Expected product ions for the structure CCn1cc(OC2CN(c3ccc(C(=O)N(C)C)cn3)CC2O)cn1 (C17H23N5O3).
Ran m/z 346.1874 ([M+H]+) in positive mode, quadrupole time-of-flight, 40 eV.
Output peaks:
301.1308 21 = C15H17N4O3+; 283.1197 2 = C15H15N4O2+; 218.1296 100 = C12H16N3O+;
216.1142 12 = C12H14N3O+; 206.1295 2 = C11H16N3O+; 190.0980 3 = C10H12N3O+;
189.0664 3 = C10H9N2O2+; 178.0982 22 = C9H12N3O+; 175.0873 2 = C10H11N2O+;
173.0717 40 = C10H9N2O+; 135.0558 4 = C7H7N2O+
Collision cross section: 193.7
